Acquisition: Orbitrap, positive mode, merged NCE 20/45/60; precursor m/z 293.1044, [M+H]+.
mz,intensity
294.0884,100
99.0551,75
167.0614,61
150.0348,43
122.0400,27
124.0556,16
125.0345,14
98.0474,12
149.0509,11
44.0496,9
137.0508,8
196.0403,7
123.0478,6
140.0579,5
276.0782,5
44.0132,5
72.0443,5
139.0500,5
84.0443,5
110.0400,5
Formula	C13H13FN4O3
Fragments	167.0614 C8H8FN2O+, 150.0348 C8H5FNO+, 124.0556 C7H7FN+, 122.0400 C7H5FN+, 99.0551 C4H7N2O+
Smiles	Cc1cc(NC(=O)CNc2ccc(F)c(C(N)=O)c2)no1
